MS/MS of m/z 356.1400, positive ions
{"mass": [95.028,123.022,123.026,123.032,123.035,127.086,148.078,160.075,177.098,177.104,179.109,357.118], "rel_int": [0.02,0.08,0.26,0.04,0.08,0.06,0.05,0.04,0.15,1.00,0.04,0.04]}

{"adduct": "[M+H]+", "formula": "C19H18FN3O3", "precursor_ion": "C19H19FN3O3+", "groups": "amide, lactam, benzene ring, aryl fluoride", "name": "2-[(3-fluorophenyl)formamido]-N-[4-(2-oxopyrrolidin-1-yl)phenyl]acetamide", "smiles": "O=C(CNC(=O)c1cccc(F)c1)Nc1ccc(N2CCCC2=O)cc1", "instrument": "Bruker timsTOF Pro 2", "collision_energy": "20/40/60 eV combined", "ccs": "177.6"}
